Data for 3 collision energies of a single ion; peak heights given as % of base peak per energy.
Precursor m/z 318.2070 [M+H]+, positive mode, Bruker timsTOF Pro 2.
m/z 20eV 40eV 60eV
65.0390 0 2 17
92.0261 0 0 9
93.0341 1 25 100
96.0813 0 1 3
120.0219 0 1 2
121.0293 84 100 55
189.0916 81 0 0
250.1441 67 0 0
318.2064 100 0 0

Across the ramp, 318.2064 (C19H28NO3+) is the base peak at the low end and 93.0341 (C6H5O+) at the high end.
Question: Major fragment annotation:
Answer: 250.1441 C14H20NO3+, 189.0916 C12H13O2+, 121.0293 C7H5O2+, 93.0341 C6H5O+, 65.0390 C5H5+
Question: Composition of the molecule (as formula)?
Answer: C19H27NO3
Question: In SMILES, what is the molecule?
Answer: COCC1CCN(C(=O)c2cccc(OCC=C(C)C)c2)CC1
